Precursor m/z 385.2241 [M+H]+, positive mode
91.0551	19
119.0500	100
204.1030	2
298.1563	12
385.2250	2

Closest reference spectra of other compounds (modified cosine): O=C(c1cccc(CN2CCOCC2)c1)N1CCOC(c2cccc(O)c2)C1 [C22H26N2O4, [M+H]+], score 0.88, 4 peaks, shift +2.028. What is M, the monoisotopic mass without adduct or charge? 384.2161. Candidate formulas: C21H28N4O3 (+1.8 ppm), C20H32O7 (+5.3 ppm), C21H31ClF2N2 (+6.4 ppm), C15H33ClN4O5 (+7.5 ppm), C11H32N10OS2 (-8.8 ppm); 59 CHNOPSFCl formulas within 10 ppm. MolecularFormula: C21H28N4O3. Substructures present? amide, alcohol, tertiary amine, benzene ring, morpholine, pyrrolidine, pyrazole. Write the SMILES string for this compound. Cn1cc(C2CN(C(=O)c3cccc(CN4CCOCC4)c3)CC2CO)cn1. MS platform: Bruker timsTOF Pro 2. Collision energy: 40 eV. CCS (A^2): 185.9.
